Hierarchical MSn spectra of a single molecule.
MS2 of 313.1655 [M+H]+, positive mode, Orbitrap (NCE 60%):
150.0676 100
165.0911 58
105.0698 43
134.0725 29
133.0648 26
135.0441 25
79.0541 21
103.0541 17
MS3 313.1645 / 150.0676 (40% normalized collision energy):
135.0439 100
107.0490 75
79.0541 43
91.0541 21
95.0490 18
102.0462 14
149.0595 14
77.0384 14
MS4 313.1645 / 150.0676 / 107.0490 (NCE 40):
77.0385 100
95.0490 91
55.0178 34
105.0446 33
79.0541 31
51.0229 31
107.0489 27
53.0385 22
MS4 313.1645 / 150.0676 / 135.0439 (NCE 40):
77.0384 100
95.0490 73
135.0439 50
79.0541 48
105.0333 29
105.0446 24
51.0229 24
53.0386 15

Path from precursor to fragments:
C17H21N4O2+, minus C8H11N4 gives C9H10O2+, minus C2H3O gives C7H7O+
C17H21N4O2+, minus C8H11N4 gives C9H10O2+, minus CH3 gives C8H7O2+
{"formula": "C17H20N4O2", "smiles": "COc1ccc(CCNc2nccn3nc(C)cc23)cc1OC"}
